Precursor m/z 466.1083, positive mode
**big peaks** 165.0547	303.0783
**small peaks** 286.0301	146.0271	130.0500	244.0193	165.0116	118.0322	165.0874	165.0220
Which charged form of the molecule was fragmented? [M+H]+
What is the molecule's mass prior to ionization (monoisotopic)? 465.1013
Anyone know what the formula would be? C22H24ClNO6S
Parent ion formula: C22H25ClNO6S+
Connectivity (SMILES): COc1ccc(C(=O)CC(SCC(NC(C)=O)C(=O)O)c2ccc(Cl)cc2)cc1OC
MS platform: Orbitrap ID-X
Energy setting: NCE 15
